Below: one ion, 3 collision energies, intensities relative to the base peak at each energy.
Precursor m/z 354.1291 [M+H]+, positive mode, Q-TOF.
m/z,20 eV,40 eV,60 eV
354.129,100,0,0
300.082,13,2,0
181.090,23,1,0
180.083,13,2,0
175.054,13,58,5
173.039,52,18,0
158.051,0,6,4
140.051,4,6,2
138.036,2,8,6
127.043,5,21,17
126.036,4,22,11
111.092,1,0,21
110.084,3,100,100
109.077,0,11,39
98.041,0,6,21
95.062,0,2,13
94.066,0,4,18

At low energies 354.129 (C16H21FN3O3S+) dominates the spectrum; 110.084 (C6H10N2+) does so at high energies.
{"fragments": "300.082 C12H15FN3O3S+; 180.083 C10H11FNO+; 126.036 C6H5FNO+; 110.084 C6H10N2+; 98.041 C5H5FN+", "formula": "C16H20FN3O3S", "smiles": "Cc1nn(C)c(C)c1S(=O)(=O)Nc1cc(F)ccc1OCC1CC1"}
